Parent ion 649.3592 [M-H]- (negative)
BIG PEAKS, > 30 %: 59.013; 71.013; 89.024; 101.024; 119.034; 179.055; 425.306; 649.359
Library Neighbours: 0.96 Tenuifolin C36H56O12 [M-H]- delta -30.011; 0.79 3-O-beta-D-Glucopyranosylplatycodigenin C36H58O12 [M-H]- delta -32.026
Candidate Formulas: C28H55Cl2F3N6O3 (0.0 ppm), C35H54O11 (-0.2 ppm), C28H54N6O9S (-1.3 ppm), C34H50ClF3N6O (-3.4 ppm); 227 CHNOPSFCl formulas within 5 ppm
Formula: C35H54O11
Diagnostic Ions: 59.013 = acetate or sugar cross-ring ion
Smiles: CC1(C)CCC2(C(=O)O)CCC3=C(CCC4C3(C)CCC3C4(C)CC(O)C(OC4OC(CO)C(O)C(O)C4O)C3(C)C(=O)O)C2C1
Name: Fallaxsaponin A
Instrument: Orbitrap ID-X
Collision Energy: 20% (normalized)
